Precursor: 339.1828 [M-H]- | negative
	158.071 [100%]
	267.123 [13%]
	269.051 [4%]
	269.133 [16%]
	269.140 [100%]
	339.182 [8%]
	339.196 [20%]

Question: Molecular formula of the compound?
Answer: C19H24N4O2
Question: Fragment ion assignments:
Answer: 269.140 C15H17N4O-; 267.123 C15H15N4O-; 158.071 C9H8N3-
Question: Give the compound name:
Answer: 1-butanoyl-N-[4-(1H-imidazol-2-yl)phenyl]piperidine-2-carboxamide
Question: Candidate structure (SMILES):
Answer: CCCC(=O)N1CCCCC1C(=O)Nc1ccc(-c2ncc[nH]2)cc1
Question: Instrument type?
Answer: Bruker timsTOF Pro 2
Question: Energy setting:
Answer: 40 eV
Question: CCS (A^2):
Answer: 201.4
